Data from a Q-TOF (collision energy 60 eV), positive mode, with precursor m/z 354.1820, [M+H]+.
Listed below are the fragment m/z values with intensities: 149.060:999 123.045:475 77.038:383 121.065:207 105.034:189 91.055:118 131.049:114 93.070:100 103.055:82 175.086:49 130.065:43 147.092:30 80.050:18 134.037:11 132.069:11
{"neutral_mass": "353.1739", "diagnostic_ions": "91.055 = benzyl/tropylium, 77.038 = phenyl", "formula": "C20H23N3O3", "rdbe": "11", "groups": "lactam; secondary amine; benzene ring; pyridine", "name": "(4S,5R)-4-({[(2,3-dihydro-1,4-benzodioxin-6-yl)methyl]amino}methyl)-1-methyl-5-(pyridin-4-yl)pyrrolidin-2-one", "smiles": "CN1C(=O)CC(CNCc2ccc3c(c2)OCCO3)C1c1ccncc1"}
